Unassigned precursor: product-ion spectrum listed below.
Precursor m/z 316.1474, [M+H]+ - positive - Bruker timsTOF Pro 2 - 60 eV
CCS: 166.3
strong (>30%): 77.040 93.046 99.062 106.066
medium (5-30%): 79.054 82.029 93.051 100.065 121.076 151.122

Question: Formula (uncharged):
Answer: C14H19F2N3O3
Question: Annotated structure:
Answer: Cc1noc(COC2CN(C(=O)C3CCCC(F)(F)C3)C2)n1
